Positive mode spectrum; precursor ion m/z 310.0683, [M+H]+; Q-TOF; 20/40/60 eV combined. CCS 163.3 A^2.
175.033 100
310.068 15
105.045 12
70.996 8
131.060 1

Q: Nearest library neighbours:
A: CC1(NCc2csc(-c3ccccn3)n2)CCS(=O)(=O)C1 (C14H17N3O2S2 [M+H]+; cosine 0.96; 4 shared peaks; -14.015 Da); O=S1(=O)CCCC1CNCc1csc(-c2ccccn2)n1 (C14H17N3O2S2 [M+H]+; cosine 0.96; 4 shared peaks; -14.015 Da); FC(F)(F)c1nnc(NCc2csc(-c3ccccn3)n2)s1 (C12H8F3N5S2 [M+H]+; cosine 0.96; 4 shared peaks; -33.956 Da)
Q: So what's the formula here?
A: C13H15N3O2S2
Q: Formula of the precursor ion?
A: C13H16N3O2S2+
Q: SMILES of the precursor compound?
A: O=S1(=O)CCC(NCc2csc(-c3ccccn3)n2)C1
Q: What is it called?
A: 3-({[2-(pyridin-2-yl)-1,3-thiazol-4-yl]methyl}amino)-1lambda6-thiolane-1,1-dione
